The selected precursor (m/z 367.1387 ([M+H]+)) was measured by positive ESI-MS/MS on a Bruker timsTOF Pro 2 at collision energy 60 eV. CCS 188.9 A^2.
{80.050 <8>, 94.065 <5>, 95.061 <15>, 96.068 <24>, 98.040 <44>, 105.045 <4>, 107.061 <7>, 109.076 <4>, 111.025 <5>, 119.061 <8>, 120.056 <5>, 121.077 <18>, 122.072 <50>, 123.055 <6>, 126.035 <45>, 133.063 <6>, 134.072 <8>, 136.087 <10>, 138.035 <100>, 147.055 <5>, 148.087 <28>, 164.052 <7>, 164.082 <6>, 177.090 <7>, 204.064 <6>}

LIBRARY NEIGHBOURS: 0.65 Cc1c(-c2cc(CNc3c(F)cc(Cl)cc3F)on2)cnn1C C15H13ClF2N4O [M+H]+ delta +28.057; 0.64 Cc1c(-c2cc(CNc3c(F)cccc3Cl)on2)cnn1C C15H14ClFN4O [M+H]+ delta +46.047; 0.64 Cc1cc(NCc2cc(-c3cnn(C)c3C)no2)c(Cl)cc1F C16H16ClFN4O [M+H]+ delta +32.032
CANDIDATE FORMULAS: C18H22O8 (-0.1 ppm), C17H17F3N4O2 (+2.9 ppm), C16H28Cl2N2OS (+4.1 ppm), C12H23F4N2O4P (-4.7 ppm), C12H18N10O2S (-5.6 ppm); 100 CHNOPSFCl formulas within 10 ppm
FORMULA: C17H17F3N4O2
FRAGMENTS: 148.087 C8H10N3+, 138.035 C7H5FNO+, 136.087 C7H10N3+, 134.072 C7H8N3+, 126.035 C6H5FNO+, 98.040 C5H5FN+, 96.068 C5H8N2+, 95.061 C5H7N2+
SMILES: Cc1c(-c2cc(CNc3ccc(F)cc3OCC(F)F)on2)cnn1C
